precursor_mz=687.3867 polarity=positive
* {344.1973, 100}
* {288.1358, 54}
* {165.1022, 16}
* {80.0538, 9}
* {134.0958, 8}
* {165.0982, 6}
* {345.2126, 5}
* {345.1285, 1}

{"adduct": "[2M+H]+", "formula": "C19H25N3O3", "precursor_ion": "C38H51N6O6+", "fragments": "344.1973 C19H26N3O3+, 288.1358 C15H18N3O3+, 165.1022 C9H13N2O+, 134.0958 C9H12N+", "groups": "carboxylic acid, amide, benzene ring, pyrazole", "smiles": "Cc1nn(C(C)(C)C)cc1C(=O)N(Cc1ccccc1)C(C)C(=O)O", "instrument": "Bruker timsTOF Pro 2", "collision_energy": "stepped 20/40/60 eV", "ccs": "259.9"}
